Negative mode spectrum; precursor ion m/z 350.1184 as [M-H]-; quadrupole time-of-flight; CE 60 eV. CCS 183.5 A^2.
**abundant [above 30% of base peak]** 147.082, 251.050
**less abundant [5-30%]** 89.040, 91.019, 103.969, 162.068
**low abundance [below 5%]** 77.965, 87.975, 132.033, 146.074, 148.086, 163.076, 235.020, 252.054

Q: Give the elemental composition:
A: C16H21N3O4S
Q: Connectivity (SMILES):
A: CC(C)Cc1nnc(NS(=O)(=O)c2cccc3c2OC(C)(C)C3)o1
Q: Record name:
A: 2,2-dimethyl-N-[5-(2-methylpropyl)-1,3,4-oxadiazol-2-yl]-2,3-dihydro-1-benzofuran-7-sulfonamide
